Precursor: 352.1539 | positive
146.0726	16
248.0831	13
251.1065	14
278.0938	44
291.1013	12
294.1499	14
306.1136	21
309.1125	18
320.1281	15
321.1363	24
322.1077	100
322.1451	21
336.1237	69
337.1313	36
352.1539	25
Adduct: [M+H-H2O]+
Neutral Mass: 369.1576
Formula: C21H23NO5
Precursor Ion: C21H22NO4+
Fragments: 336.1237 C20H18NO4+, 322.1077 C19H16NO4+, 278.0938 C18H14O3+
Instrument: Orbitrap ID-X
Collision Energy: 45% (normalized)
